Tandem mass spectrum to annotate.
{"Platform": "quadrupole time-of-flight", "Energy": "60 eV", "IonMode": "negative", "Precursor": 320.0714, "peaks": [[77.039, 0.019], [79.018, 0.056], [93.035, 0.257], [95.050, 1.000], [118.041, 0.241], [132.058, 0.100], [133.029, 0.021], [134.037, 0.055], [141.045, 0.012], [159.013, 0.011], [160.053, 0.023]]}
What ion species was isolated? [M-H]-
Calculate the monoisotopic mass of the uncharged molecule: 321.0783
Molecular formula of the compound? C14H15N3O4S
Substructures: lactam, aniline nitrogen, sulfonamide, pyridine, furan
Any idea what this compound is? 5-[(2,5-dimethylfuran-3-yl)sulfonyl]-1H,2H,3H,4H,5H-pyrido[2,3-b][1,4]diazepin-2-one
SMILES: Cc1cc(S(=O)(=O)N2CCC(=O)Nc3cccnc32)c(C)o1
